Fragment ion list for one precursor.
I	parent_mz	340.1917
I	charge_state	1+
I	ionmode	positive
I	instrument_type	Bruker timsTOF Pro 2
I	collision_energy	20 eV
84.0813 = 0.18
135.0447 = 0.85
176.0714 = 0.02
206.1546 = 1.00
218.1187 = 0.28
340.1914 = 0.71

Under [M+H]+, neutral M equals 340.1917 - 1.0073 = 339.1844 Da.
31 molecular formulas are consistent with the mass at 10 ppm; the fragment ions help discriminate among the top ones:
C18H26FNO4 -0.5 ppm, 100%
C21H25NO3 +2.9 ppm, 100%
C15H26N5O2P +5.9 ppm, 100%
C18H29NO3S -7.0 ppm, 100%
Equal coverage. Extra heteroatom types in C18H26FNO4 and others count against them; C21H25NO3 stands (+2.9 ppm, RDBE 10).
Taking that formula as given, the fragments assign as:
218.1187 C13H16NO2+, loss of C8H10O
206.1546 C13H20NO+, loss of C8H6O2
135.0447 C8H7O2+, loss of C13H19NO
84.0813 C5H10N+, loss of C16H16O3; tetrahydropyridinium (piperidine type)
Which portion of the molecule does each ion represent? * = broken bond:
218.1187 *C1CCN(C(=O)c2cccc(C)c2O)CC1
206.1546 *N1CCC(Oc2c(C)cccc2C)CC1
135.0447 *C(=O)c1cccc(C)c1O
84.0813 *C1CCN(*)CC1
The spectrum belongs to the C21H25NO3 compound Cc1cccc(C(=O)N2CCC(Oc3c(C)cccc3C)CC2)c1O.
